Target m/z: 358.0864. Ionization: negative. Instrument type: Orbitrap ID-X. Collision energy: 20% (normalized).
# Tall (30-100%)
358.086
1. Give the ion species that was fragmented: [M-H]-
2. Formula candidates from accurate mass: C17H17N3O4S (-0.8 ppm), C11H20Cl2FN5O3 (+2.7 ppm), C17H15ClFN5O (-3.5 ppm); 54 CHNOPSFCl formulas within 5 ppm
3. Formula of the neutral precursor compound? C17H17N3O4S
